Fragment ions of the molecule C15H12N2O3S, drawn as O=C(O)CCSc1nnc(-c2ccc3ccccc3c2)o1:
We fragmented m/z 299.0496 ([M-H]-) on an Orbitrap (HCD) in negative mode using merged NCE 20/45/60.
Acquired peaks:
**tall [above 30% of base peak]** 57.9751 227.0285
**medium [5-30%]** 195.0556
**short [below 5%]** 79.9567
